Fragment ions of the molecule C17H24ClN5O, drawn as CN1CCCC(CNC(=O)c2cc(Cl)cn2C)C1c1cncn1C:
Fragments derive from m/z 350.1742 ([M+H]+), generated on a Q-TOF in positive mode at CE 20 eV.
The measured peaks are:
83.0612:8 95.0612:3 110.0968:32 135.0913:2 142.0064:12 161.1083:3 180.1496:8 192.1507:28 204.1141:12 268.1219:12 319.1321:78 350.1741:100
CCS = 187.4
